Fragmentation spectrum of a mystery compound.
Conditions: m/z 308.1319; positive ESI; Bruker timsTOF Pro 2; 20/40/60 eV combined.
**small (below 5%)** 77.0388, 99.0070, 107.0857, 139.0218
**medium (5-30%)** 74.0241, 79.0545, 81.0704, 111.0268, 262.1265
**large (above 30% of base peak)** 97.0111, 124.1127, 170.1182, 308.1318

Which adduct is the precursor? [M+H]+. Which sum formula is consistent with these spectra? C16H21NO3S. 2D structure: O=C(O)C1CC2CCCCC2N1C(=O)CCc1ccsc1. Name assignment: 1-[3-(thiophen-3-yl)propanoyl]-octahydro-1H-indole-2-carboxylic acid.
